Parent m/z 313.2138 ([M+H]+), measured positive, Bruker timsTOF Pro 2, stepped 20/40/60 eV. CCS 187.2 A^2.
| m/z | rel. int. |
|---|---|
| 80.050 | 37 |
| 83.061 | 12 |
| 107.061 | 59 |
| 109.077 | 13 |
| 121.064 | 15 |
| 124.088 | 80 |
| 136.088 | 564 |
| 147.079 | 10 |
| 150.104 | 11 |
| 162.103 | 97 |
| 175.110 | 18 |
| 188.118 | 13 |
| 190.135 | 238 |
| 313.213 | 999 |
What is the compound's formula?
C17H24N6
Putative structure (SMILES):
CCc1cc(N2CCC(Nc3cc(C)nc(C)n3)CC2)ncn1
